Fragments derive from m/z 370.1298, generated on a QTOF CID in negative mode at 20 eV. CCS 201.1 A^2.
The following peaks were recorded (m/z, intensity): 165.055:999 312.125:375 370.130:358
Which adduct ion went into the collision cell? [M-H]-
Formulas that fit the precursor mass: C20H21NO6 (+0.5 ppm), C12H25N3O8S (+2.3 ppm), C11H23F5N3O3P (-7.1 ppm), C16H22F5NOS (+7.7 ppm), C16H17N7O4 (+7.7 ppm); 81 CHNOPSFCl formulas within 10 ppm
Which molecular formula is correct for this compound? C20H21NO6
Major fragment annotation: 312.125 C18H18NO4-; 165.055 C9H9O3-
Structural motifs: ester; amide; benzene ring
What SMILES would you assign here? C(C)OC(=O)c1ccc(OCC(=O)Nc2ccc3c(c2)OCCCO3)cc1
Compound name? ethyl 4-{[(3,4-dihydro-2H-1,5-benzodioxepin-7-yl)carbamoyl]methoxy}benzoate
